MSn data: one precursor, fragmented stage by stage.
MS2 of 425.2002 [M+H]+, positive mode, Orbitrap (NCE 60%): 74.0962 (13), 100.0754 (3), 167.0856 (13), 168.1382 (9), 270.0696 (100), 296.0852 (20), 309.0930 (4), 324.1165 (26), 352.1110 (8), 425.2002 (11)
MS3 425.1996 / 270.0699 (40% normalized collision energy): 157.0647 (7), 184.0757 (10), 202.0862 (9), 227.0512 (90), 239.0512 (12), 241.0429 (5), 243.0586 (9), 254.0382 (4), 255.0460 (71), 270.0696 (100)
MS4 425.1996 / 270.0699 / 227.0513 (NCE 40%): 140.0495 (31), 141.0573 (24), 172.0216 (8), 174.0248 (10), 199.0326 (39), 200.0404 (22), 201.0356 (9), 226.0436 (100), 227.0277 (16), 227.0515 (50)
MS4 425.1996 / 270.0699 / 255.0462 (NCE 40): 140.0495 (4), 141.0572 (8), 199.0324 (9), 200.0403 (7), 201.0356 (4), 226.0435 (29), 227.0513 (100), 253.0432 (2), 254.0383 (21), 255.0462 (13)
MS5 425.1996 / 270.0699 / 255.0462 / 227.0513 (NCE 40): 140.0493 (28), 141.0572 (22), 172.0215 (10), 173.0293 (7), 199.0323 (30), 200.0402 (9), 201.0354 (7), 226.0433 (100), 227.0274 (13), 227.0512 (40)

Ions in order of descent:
C23H29N4O2S+, minus C9H17NO gives C14H12N3OS+, minus C2H3O gives C12H9N3S+
C23H29N4O2S+, minus C9H17NO gives C14H12N3OS+, minus CH3 gives C13H9N3OS+, minus CO gives C12H9N3S+
formula	C23H28N4O2S
smiles	CCN(CC)C(=O)C1CCN(c2nc3ccc(-c4cccc(OC)c4)nc3s2)CC1
name	N,N-DIETHYL-1-[5-(3-METHOXYPHENYL)-[1,3]THIAZOLO[5,4-B]PYRIDIN-2-YL]PIPERIDINE-4-CARBOXAMIDE
